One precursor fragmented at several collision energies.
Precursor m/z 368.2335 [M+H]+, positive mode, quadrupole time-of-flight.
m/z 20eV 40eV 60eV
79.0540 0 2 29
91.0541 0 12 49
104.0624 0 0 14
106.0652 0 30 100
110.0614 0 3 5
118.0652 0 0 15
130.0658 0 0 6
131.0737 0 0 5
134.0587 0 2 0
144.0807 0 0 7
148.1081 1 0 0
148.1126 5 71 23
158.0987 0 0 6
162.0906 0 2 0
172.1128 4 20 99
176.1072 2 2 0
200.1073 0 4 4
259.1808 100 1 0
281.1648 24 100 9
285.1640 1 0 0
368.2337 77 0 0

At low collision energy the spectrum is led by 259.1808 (C16H23N2O+); at high energy, 106.0652 (C7H8N+) takes over.
1. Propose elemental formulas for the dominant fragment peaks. 281.1648 C18H21N2O+, 259.1808 C16H23N2O+, 172.1128 C12H14N+, 148.1126 C10H14N+, 118.0652 C8H8N+, 106.0652 C7H8N+, 104.0624 C8H8+, 91.0541 C7H7+
2. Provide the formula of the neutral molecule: C22H29N3O2
3. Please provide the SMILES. Cc1cnccc1OC1CCN(C(C(=O)NC(C)C)c2ccccc2)CC1
